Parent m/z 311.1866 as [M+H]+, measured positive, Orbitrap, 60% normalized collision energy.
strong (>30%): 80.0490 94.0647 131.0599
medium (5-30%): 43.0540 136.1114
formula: C18H22N4O
smiles: CC(C)CC(C(=O)NCc1nc2ccccc2[nH]1)n1cccc1
